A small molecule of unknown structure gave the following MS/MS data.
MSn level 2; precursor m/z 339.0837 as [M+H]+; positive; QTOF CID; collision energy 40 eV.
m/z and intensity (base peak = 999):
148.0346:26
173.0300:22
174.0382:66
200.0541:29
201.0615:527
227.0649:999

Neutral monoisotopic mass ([M+H]+): 339.0837 - 1.0073 = 338.0764 Da
My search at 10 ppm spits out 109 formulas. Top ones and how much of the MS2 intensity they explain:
C15H10N6O4 +0.2 ppm, 100%
C15H18N2O3S2 +1.6 ppm, 100%
C16H6N10 -3.7 ppm, 100%
Fragment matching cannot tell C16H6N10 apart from C15H18N2O3S2; the correct formula is C15H18N2O3S2 (+1.6 ppm, RDBE 8).
Annotated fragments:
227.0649 C13H11N2S+, loss of C2H8O3S
174.0382 C10H8NS+, loss of C5H11NO3S
Product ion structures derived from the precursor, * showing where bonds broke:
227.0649 *C(C)c1nc(-c2ccc3c(c2)CCN3*)cs1
Formula C15H18N2O3S2 - structure COC(C)c1nc(-c2ccc3c(c2)CCN3S(C)(=O)=O)cs1.
